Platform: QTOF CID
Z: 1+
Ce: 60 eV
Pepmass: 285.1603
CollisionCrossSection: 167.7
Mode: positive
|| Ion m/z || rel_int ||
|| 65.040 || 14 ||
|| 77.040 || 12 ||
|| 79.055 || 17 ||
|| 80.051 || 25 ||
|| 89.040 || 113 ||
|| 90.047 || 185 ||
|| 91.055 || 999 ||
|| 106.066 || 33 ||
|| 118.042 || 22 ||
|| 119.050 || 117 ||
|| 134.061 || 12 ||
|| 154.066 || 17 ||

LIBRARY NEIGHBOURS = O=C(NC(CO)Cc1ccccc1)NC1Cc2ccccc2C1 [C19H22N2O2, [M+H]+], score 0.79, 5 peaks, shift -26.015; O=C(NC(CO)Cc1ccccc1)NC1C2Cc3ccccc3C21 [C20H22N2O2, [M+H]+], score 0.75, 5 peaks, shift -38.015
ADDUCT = [M+H]+
CANDIDATE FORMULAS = C17H20N2O2 (+1.9 ppm), C7H21FN8OS (-4.5 ppm), C11H22F2N2O4 (-6.1 ppm), C14H24N2O2S (-9.9 ppm); 23 CHNOPSFCl formulas within 10 ppm
FORMULA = C17H20N2O2
DIAGNOSTIC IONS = 91.055 = benzyl/tropylium
SMILES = Cc1ccc(OCc2cccc(C(=O)NC(C)C)c2)cn1
NAME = 3-{[(6-methylpyridin-3-yl)oxy]methyl}-N-(propan-2-yl)benzamide
